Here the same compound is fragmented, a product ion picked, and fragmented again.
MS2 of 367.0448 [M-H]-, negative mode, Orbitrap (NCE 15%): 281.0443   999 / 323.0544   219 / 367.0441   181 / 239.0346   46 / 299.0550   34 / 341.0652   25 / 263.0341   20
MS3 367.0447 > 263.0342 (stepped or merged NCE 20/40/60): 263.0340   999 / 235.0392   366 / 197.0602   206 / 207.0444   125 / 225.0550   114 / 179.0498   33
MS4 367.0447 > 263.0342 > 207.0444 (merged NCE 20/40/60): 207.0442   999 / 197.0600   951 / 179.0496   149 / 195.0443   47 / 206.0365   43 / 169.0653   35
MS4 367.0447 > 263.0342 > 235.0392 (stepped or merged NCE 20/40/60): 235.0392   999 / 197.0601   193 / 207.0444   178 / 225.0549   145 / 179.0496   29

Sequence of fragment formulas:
C19H11O8- -(C3H4O4)-> C16H7O4- -(C2O2)-> C14H7O2-
C19H11O8- -(C3H4O4)-> C16H7O4- -(CO)-> C15H7O3-
{"formula": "C19H12O8", "smiles": "CC(=O)Oc1cccc2c1C(=O)c1c(OC(C)=O)cc(C(=O)O)cc1C2=O", "name": "Diacerein"}
